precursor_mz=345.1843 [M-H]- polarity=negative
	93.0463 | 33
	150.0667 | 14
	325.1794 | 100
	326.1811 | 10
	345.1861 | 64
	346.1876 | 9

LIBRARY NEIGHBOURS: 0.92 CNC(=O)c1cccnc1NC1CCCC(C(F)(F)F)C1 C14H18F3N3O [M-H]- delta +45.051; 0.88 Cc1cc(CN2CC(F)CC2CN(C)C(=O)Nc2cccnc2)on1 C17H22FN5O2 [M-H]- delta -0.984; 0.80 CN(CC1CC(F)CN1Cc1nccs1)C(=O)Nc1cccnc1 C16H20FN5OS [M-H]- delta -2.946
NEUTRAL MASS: 346.1917
CANDIDATE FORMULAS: C17H23FN6O (-0.5 ppm), C14H29F3N2O2S (+4.0 ppm), C19H29F3S (-7.6 ppm); 38 CHNOPSFCl formulas within 10 ppm
FORMULA: C17H23FN6O
SMILES: CN(CC1CC(F)CN1Cc1nccn1C)C(=O)Nc1cccnc1
INSTRUMENT: Bruker timsTOF Pro 2
COLLISION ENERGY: 20 eV
CCS: 181.9
